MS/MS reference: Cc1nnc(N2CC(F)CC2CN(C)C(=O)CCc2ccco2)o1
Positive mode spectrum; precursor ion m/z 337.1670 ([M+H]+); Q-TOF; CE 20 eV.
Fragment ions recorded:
- 81.0351 | 4.4
- 95.0499 | 2.9
- 150.0800 | 13.4
- 159.0565 | 2.0
- 159.0937 | 46.2 (C7H12FN2O+)
- 179.0827 | 100.0
- 184.1094 | 8.5
- 195.1244 | 2.1 (C9H15N4O+)
- 197.1208 | 2.7 (C9H14FN4+)
- 215.1316 | 45.7 (C9H16FN4O+)
- 224.1085 | 4.7 (C12H15FNO2+)
- 317.1612 | 2.2 (C16H21N4O3+)
- 337.1680 | 72.2 (C16H22FN4O3+)
